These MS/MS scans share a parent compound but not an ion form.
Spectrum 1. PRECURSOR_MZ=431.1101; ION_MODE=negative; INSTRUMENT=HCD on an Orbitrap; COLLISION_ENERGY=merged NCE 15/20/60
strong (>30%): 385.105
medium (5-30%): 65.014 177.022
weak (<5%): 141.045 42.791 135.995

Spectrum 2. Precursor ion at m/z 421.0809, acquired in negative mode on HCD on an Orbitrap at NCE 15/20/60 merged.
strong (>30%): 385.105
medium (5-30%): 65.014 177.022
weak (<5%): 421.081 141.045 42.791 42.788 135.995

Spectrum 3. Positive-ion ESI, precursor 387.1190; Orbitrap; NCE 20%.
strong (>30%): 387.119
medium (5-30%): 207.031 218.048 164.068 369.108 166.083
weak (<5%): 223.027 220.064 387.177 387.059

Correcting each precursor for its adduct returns 386.1119 from 431.1101 as [M+HCOO]-; 386.1115 from 421.0809 as [M+Cl]-; 386.1117 from 387.1190 as [M+H]+.
{"formula": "C17H18ClF3N4O", "fragments": "from the [M+H]+ precursor, 369.108 C17H17ClF3N4+; 218.048 C11H9ClN3+; 207.031 C10H8ClN2O+; 166.083 C7H11F3N+; 164.068 C7H9F3N+", "smiles": "O=C(NCC1CCN(CC(F)(F)F)C1)c1cc(-c2ccccc2Cl)n[nH]1"}
